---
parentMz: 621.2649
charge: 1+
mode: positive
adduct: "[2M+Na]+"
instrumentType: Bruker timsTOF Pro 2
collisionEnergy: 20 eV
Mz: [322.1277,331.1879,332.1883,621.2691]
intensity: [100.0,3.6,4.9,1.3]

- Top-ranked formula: C15H17N5O2
